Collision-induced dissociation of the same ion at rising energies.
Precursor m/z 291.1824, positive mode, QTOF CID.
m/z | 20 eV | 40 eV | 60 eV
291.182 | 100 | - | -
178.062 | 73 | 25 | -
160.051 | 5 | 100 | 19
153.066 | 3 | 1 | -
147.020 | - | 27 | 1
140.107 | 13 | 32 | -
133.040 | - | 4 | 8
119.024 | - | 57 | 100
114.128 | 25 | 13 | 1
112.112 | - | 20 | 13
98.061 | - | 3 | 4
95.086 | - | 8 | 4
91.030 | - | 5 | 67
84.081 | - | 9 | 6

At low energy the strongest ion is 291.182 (C15H23N4O2+), but at high energy 119.024 (C6H3N2O+) outgrows it.
Adduct	[M+H]+
Formula	C15H22N4O2
Name	N-[6-(methylcarbamoyl)pyridin-2-yl]azocane-1-carboxamide
Smiles	CNC(=O)c1cccc(NC(=O)N2CCCCCCC2)n1
